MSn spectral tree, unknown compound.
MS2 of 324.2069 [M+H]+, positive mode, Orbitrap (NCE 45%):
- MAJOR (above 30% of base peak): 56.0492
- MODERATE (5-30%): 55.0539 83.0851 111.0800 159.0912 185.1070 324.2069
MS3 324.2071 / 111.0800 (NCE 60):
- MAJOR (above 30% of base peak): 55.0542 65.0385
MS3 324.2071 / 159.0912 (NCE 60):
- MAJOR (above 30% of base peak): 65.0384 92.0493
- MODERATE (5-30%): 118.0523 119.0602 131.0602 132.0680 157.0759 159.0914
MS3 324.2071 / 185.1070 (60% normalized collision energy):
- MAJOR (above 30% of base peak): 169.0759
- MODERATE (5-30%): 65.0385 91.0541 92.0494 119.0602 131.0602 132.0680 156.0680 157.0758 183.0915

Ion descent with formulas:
C20H26N3O+, minus C13H15N3 gives C7H11O+
C20H26N3O+, minus C10H15NO gives C10H11N2+
C20H26N3O+, minus C8H13NO gives C12H13N2+
FORMULA: C20H25N3O
SMILES: c1cccc2nc(C3CC3)n(C3CN(C(=O)CC4CCCC4)C3)c12
